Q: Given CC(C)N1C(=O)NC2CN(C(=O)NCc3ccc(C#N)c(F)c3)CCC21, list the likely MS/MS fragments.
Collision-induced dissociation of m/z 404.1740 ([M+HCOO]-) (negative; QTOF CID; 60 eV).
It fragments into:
182.1298; 0.388
180.1163; 0.069
180.1118; 0.039
175.0321; 0.054
154.0964; 0.038
120.0257; 1.000
101.0727; 0.124
100.0196; 0.072
97.0404; 0.056
84.0825; 0.164
68.0511; 0.033
